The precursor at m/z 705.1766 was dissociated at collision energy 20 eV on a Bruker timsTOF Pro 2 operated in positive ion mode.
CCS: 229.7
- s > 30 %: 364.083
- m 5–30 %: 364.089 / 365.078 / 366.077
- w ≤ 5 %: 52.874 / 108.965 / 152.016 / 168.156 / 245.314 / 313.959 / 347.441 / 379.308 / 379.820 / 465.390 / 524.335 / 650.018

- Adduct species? [2M+Na]+
- What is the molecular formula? C18H16ClN3O2
- What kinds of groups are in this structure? amide, benzene ring, indole, aryl chloride
- Predicted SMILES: CCC(=O)Nc1ccc(Cl)c(NC(=O)c2cccc3cc[nH]c23)c1
